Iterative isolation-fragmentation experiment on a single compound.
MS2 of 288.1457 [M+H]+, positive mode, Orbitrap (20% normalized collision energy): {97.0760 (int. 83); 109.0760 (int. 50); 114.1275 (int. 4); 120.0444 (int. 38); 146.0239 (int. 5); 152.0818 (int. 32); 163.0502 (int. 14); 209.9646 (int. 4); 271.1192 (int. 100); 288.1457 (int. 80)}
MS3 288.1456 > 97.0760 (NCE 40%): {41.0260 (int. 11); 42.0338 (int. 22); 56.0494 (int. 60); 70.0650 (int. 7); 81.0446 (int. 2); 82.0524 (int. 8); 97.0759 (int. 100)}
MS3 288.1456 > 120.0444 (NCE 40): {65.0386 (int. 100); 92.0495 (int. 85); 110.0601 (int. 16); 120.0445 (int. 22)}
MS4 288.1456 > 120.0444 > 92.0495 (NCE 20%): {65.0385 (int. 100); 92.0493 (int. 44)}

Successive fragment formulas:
C14H18N5O2+ -(C9H9N3O2)-> C5H9N2+
C14H18N5O2+ -(C7H12N4O)-> C7H6NO+ -(CO)-> C6H6N+
- What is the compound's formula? C14H17N5O2
- Propose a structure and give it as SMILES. Cc1cc(CNC(=O)Nc2ccc(C(N)=O)cc2)n(C)n1
